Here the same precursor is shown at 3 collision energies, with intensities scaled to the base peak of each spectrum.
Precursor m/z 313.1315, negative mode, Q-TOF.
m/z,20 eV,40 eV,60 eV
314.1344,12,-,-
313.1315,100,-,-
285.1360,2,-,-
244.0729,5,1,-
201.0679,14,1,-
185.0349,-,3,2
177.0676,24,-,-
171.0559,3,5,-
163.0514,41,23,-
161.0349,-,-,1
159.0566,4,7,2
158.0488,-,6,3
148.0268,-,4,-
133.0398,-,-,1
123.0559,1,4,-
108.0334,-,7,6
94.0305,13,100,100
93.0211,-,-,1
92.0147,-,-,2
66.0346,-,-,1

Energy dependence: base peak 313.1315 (C16H17N4O3-) at low CE -> 94.0305 (C5H4NO-) at high CE.
Q: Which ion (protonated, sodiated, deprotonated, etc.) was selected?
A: [M-H]-
Q: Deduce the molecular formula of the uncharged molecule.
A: C16H18N4O3
Q: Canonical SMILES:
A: COc1cncc(N2CCN(C(=O)c3cccc(=O)[nH]3)CC2)c1
Q: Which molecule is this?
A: 6-[4-(5-methoxypyridin-3-yl)piperazine-1-carbonyl]-1,2-dihydropyridin-2-one
